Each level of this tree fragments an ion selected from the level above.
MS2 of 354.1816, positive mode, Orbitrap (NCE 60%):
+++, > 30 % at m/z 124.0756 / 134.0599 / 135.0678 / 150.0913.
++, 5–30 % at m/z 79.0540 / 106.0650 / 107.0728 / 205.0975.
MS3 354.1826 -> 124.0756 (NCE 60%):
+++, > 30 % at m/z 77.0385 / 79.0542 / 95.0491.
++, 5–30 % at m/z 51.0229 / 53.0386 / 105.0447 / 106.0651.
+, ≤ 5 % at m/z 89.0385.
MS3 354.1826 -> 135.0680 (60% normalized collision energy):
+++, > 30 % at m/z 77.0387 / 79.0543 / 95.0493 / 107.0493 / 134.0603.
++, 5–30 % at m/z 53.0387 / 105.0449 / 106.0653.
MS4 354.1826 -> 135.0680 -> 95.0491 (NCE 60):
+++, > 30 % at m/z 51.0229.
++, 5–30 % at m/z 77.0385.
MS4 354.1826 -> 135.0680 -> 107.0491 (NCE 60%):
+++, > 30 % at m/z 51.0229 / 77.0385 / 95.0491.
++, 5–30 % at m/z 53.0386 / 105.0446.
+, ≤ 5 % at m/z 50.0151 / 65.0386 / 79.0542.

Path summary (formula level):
C20H24N3O3+ -(C12H15N2O2)-> C8H9NO+ -(C2H2N)-> C6H7O+
C20H24N3O3+ -(C12H15N2O2)-> C8H9NO+ -(CH2N)-> C7H7O+
Q: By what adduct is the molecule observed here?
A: [M+H]+
Q: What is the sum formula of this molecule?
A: C20H23N3O3
Q: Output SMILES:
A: COc1ccc(C)cc1N1CC(C(=O)NCc2cccc(C)n2)CC1=O
